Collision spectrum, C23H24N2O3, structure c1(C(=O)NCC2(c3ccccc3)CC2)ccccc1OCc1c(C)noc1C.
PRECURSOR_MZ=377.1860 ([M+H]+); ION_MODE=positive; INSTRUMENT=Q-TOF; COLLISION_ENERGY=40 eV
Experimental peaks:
30-100%	68.050 [C4H6N+], 110.061 [C6H8NO+], 121.029 [C7H5O2+], 148.113 [C10H14N+]
5-30%	131.088 [C10H11+], 257.166 [C16H21N2O+]
0-5%	91.055 [C7H7+], 131.083, 138.056 [C7H8NO2+], 212.106
CCS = 190.7
